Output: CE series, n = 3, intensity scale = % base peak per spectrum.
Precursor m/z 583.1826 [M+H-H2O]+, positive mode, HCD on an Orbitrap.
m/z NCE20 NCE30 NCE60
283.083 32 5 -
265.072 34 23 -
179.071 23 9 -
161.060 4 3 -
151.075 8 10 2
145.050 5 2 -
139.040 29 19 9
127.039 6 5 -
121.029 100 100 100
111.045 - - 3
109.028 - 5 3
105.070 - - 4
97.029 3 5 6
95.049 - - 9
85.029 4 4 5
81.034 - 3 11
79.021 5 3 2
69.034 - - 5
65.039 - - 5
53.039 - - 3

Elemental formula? C30H32O13
Molecule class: Lipids and lipid-like molecules / Prenol lipids
Pathway/superclass/class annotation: Terpenoids; Monoterpenoids
What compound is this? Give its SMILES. CC12CC3(O)OC(O1)C1(COC(=O)c4ccccc4)C3CC21OC1OC(COC(=O)c2ccc(O)cc2)C(O)C(O)C1O
Putative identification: mudanpioside C
